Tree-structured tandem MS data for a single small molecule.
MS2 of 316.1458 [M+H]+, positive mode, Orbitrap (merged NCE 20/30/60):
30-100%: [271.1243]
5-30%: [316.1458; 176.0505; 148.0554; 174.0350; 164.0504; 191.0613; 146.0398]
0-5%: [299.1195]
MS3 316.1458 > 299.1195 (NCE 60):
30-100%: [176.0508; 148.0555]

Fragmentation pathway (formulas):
C17H19FN3O2+ -(H3N)-> C17H16FN2O2+
1. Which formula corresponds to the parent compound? C17H18FN3O2
2. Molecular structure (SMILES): NC(=O)C1(NC(=O)c2cnc3ccc(F)cc3c2)CCCCC1
